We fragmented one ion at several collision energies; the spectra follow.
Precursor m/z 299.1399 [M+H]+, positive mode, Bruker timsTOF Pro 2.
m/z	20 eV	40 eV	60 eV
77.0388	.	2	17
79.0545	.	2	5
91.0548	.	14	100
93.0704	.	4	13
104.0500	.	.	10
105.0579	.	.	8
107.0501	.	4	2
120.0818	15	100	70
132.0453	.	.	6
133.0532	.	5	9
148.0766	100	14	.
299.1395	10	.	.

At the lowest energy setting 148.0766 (C9H10NO+) is the base peak; at the highest, 91.0548 (C7H7+) is.
{"fragments": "148.0766 C9H10NO+; 120.0818 C8H10N+; 104.0500 C7H6N+; 93.0704 C7H9+; 91.0548 C7H7+; 77.0388 C6H5+", "formula": "C17H18N2O3", "smiles": "CC(=O)Nc1ccc(OC(=O)N(C)c2ccc(C)cc2)cc1"}
